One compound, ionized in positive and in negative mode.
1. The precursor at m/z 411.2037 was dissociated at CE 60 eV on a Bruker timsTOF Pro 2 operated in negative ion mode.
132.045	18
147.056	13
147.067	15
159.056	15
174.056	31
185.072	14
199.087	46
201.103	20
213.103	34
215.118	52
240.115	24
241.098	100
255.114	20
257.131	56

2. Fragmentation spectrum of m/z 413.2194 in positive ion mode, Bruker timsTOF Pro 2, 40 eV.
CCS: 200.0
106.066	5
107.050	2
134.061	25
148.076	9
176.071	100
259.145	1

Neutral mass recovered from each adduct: 412.2110 from 411.2037 as [M-H]-; 412.2121 from 413.2194 as [M+H]+.
1. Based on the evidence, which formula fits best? C22H28N4O4
2. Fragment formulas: from the [M+H]+ precursor, 176.071 C10H10NO2+; 148.076 C9H10NO+; 134.061 C8H8NO+; 106.066 C7H8N+
3. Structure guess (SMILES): CC(=O)Nc1cccc(C(=O)N2CCCCC2c2nnc(C3CCOCC3)o2)c1C
4. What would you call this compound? N-(2-methyl-3-{2-[5-(oxan-4-yl)-1,3,4-oxadiazol-2-yl]piperidine-1-carbonyl}phenyl)acetamide
